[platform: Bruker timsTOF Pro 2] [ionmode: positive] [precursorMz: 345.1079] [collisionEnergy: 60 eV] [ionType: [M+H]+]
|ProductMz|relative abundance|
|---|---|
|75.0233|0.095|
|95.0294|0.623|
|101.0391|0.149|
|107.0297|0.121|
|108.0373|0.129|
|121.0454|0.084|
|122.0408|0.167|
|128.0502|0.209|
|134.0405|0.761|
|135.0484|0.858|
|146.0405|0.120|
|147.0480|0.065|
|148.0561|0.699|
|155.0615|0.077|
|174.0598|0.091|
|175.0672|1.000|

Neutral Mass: 344.0995
Fragments: 175.0672 C10H8FN2+; 146.0405 C9H5FN+; 95.0294 C6H4F+; 75.0233 C6H3+
Formula: C18H17FN2O2S
Name: 1-(3-fluorophenyl)-3-[(2-phenylethanesulfonyl)methyl]-1H-pyrazole
Smiles: O=S(=O)(CCc1ccccc1)Cc1ccn(-c2cccc(F)c2)n1
